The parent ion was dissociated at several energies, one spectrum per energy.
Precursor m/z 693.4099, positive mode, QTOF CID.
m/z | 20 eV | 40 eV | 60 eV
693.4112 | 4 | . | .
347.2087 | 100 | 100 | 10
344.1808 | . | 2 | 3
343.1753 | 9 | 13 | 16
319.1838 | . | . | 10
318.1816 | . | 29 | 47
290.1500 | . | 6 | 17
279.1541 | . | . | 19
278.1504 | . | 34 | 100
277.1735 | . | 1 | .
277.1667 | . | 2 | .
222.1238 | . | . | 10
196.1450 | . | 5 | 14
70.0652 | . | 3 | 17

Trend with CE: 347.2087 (C18H27N4O3+) dominant early, 278.1504 (C14H20N3O3+) dominant late.
What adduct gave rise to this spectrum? [2M+H]+. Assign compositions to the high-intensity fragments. 347.2087 C18H27N4O3+, 318.1816 C17H24N3O3+, 290.1500 C15H20N3O3+, 278.1504 C14H20N3O3+, 222.1238 C11H16N3O2+, 196.1450 C10H18N3O+, 70.0652 C4H8N+. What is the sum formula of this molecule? C18H26N4O3. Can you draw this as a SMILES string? CC(C)c1nc(C2CCN(C(=O)C3CC(=O)N(C4CC4)C3)CC2)no1.
